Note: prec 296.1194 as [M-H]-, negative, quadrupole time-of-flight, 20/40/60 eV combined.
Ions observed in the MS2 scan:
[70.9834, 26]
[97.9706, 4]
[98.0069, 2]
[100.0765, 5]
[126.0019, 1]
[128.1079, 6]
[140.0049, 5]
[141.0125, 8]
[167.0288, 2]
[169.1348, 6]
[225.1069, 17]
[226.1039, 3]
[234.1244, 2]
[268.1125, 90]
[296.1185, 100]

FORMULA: C12H19N5O2S
SMILES: CC(C)(C)C(=O)N1CCN(C(=O)Nc2cnns2)CC1
